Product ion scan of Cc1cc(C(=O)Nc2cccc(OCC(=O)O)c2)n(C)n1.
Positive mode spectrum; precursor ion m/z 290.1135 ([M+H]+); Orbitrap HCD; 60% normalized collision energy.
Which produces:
dominant: [97.0757 [C5H9N2+],123.0550 [C6H7N2O+]]
intermediate: [54.0336,56.0492,202.0975 [C11H12N3O+]]
minor: [42.0337,65.0383 [C5H5+],80.0492 [C5H6N+],81.0444 [C4H5N2+],95.0601 [C5H7N2+],96.0679 [C5H8N2+],108.0440 [C6H6NO+],109.0757,141.0656,158.0837,174.1028 [C10H12N3+]]
